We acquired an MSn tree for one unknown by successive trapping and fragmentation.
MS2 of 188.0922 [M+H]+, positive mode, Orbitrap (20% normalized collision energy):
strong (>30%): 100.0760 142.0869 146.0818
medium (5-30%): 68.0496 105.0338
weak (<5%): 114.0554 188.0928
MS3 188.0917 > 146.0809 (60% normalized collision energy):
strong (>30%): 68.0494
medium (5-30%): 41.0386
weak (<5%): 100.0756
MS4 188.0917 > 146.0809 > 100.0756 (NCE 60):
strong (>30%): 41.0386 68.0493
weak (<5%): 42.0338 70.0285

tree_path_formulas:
C8H14NO4+ -(C2H2O)-> C6H12NO3+ -(CH2O2)-> C5H10NO+
Proposed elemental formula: C8H13NO4
Structure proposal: COC1CC(C(=O)O)N(C(C)=O)C1
